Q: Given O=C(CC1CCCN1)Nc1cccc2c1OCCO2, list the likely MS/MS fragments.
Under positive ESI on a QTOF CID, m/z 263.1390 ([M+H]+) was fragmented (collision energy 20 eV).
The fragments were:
major, 30-100%: 152.0713 [C8H10NO2+], 194.0818 [C10H12NO3+], 263.1404 [C14H19N2O3+]. moderate, 5-30%: 70.0666 [C4H8N+].
